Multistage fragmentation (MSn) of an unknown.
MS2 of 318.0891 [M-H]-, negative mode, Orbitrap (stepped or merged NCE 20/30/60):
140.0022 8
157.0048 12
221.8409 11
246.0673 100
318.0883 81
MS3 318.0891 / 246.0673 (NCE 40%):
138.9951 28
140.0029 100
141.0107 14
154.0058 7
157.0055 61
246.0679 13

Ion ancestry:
C17H17ClNO3-, minus C3H4O2 gives C14H13ClNO-
Formula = C17H18ClNO3
Class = Benzenoids > Benzene and substituted derivatives > Benzoic acids and derivatives
Smiles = CCOc1ccc(CNCc2ccc(C(=O)O)cc2)cc1Cl
